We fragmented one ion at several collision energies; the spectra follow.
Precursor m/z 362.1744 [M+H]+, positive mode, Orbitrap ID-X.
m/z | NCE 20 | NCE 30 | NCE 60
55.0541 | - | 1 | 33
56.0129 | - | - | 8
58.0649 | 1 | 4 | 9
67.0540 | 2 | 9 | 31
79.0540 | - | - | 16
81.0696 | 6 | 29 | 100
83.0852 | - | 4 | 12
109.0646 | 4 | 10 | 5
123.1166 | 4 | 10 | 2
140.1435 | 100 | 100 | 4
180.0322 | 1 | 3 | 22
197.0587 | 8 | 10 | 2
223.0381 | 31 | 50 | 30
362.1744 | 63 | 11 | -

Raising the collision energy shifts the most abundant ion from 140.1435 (C9H18N+) to 81.0696 (C6H9+).
1. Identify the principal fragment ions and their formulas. 223.0381 C9H8ClN4O+; 180.0322 C8H7ClN3+; 140.1435 C9H18N+; 123.1166 C9H15+; 83.0852 C6H11+; 81.0696 C6H9+; 79.0540 C6H7+; 67.0540 C5H7+
2. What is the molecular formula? C18H24ClN5O
3. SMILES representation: O=C(NCCc1cnc2c(Cl)cnn2c1)N1CC(C2CCCCC2)C1
